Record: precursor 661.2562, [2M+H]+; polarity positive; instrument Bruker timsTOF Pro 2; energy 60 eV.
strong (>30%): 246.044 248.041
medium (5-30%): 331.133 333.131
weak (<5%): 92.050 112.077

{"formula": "C17H19ClN4O", "precursor_ion": "C34H39Cl2N8O2+", "fragments": "331.133 C17H20ClN4O+; 112.077 C6H10NO+; 92.050 C6H6N+", "smiles": "O=C(c1cnc(NCc2cccnc2)c(Cl)c1)N1CCCCC1"}
